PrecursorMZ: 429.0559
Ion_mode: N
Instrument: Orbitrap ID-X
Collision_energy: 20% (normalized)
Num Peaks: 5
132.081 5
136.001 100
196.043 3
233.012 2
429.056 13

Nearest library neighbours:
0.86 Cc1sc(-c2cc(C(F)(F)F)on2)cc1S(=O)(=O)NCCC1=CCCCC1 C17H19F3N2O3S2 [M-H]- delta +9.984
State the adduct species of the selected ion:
[M-H]-
State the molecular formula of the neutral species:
C18H17F3N2O3S2
Name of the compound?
2-methyl-N-(2-phenylpropyl)-5-[5-(trifluoromethyl)-1,2-oxazol-3-yl]thiophene-3-sulfonamide
Structure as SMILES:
Cc1sc(-c2cc(C(F)(F)F)on2)cc1S(=O)(=O)NCC(C)c1ccccc1
